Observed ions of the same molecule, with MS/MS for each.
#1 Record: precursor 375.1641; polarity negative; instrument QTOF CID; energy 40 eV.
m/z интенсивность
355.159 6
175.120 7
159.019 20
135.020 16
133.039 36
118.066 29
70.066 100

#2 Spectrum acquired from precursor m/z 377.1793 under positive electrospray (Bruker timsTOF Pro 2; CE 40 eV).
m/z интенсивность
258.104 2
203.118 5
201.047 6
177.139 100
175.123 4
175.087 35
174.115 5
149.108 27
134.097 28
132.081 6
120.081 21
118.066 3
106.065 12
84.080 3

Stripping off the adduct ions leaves 376.1714 from 375.1641 as [M-H]-; 376.1720 from 377.1793 as [M+H]+.
{"formula": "C19H22F2N4O2", "fragments": "from the [M-H]- precursor, 159.019 C8H3N2O2-, 135.020 C6H3N2O2-, 133.039 C7H5N2O-, 118.066 C8H8N-, 70.066 C4H8N-", "smiles": "O=C(Nc1cccnc1OCC(F)F)N1CCCN(c2ccccc2)CC1"}
